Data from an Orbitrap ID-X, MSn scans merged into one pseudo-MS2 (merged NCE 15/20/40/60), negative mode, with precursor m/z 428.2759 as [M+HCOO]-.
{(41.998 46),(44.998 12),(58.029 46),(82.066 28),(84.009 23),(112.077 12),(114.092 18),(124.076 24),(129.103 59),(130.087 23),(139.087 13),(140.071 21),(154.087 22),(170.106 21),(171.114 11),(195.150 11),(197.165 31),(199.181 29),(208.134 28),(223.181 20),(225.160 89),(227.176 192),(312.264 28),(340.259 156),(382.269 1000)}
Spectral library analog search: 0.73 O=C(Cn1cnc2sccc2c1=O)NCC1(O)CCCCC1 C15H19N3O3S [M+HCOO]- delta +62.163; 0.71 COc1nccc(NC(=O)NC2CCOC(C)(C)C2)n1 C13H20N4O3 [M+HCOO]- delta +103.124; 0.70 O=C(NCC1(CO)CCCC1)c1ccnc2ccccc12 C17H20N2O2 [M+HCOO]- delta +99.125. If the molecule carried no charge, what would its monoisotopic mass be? 383.2784. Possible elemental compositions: C15H38ClN7O2 (+0.4 ppm), C14H38N7O3P (+0.8 ppm), C20H37N3O4 (-1.9 ppm); 11 CHNOPSFCl formulas within 5 ppm. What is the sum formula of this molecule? C20H37N3O4. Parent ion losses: CH2O2 (formic acid from the adduct) to 382.269. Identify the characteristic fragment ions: 41.998 = cyanate. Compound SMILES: CCCCC(C=O)NC(=O)C(CC(C)C)NC(=O)C(CC(C)C)NC(C)=O. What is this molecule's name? Calpain inhibitor I.
